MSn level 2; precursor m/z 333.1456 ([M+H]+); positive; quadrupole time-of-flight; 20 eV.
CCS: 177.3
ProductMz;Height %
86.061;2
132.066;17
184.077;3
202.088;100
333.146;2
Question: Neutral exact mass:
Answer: 332.1372
Question: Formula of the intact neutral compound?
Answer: C17H20N2O5
Question: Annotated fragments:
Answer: 202.088 C12H12NO2+; 184.077 C12H10NO+; 132.066 C5H10NO3+
Question: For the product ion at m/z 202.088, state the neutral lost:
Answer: C5H9NO3
Question: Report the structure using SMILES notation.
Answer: O=C1Cc2cc(CCCC(=O)N3CCOCC3C(=O)O)ccc2N1
Question: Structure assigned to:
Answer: 4-[4-(2-oxo-2,3-dihydro-1H-indol-5-yl)butanoyl]morpholine-3-carboxylic acid
